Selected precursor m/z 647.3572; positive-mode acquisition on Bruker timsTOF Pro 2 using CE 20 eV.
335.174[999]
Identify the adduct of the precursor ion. [2M+Na]+
Elemental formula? C19H24N2O2
Precursor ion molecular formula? C38H48N4NaO4+
